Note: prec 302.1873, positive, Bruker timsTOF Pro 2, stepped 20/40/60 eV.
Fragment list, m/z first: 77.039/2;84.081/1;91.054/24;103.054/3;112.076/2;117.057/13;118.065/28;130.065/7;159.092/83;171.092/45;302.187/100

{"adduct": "[M+H]+", "formula": "C17H23N3O2", "name": "methyl 2-({[(2-methyl-1-phenyl-1H-imidazol-5-yl)methyl]amino}methyl)butanoate", "smiles": "CCC(CNCc1cnc(C)n1-c1ccccc1)C(=O)OC"}
